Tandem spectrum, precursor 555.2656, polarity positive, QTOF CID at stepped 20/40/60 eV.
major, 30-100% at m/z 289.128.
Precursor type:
[2M+Na]+
Exact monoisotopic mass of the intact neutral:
266.1379
What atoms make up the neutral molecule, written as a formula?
C12H18N4O3
Major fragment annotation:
289.128 C12H18N4NaO3+
